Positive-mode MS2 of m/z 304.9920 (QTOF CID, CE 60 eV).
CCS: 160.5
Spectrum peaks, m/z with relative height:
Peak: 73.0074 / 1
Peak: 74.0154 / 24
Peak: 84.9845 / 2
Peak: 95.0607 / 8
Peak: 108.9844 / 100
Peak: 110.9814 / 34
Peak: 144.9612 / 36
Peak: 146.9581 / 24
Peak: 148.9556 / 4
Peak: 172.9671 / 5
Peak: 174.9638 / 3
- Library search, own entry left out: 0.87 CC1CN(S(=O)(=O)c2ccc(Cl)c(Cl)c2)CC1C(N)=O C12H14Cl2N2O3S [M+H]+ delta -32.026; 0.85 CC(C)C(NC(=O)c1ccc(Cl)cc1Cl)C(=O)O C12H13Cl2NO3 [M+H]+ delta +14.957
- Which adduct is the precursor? [M+H]+
- MolecularFormula: C11H10Cl2N2O2S
- Assigned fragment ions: 144.9612 C6H3Cl2+, 108.9844 C6H2Cl+, 95.0607 C5H7N2+, 74.0154 C6H2+
- functional_groups: benzene ring, pyrazole, aryl chloride
- What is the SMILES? c1(C)cc(C)n(S(=O)(=O)c2ccc(Cl)c(Cl)c2)n1
